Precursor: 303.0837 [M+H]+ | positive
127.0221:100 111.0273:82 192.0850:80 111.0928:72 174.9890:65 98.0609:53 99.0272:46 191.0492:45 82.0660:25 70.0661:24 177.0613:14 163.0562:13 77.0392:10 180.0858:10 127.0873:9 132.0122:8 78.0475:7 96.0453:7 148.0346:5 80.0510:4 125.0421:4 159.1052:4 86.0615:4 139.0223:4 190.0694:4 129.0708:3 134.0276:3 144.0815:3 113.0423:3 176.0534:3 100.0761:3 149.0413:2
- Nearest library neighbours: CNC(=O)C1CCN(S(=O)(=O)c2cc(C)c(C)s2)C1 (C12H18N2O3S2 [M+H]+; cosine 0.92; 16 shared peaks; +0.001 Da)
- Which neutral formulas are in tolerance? C12H18N2O3S2 (+1.8 ppm), C12H13ClF2N4O (+6.1 ppm), C10H15FN6S2 (-6.4 ppm), C11H21Cl2FN2S (-7.4 ppm), C8H16ClFN4O5 (-9.6 ppm); 58 CHNOPSFCl formulas within 10 ppm
- Predicted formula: C12H18N2O3S2
- What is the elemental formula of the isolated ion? C12H19N2O3S2+
- Structural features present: amide, sulfonamide, pyrrolidine, thiophene
- Which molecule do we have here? 1-[(3,5-dimethylthiophen-2-yl)sulfonyl]-N-methylpyrrolidine-3-carboxamide
- Translate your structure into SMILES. CNC(=O)C1CCN(S(=O)(=O)c2sc(C)cc2C)C1
- Instrument: Bruker timsTOF Pro 2
- Which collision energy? 40 eV
- CCS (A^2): 163.9
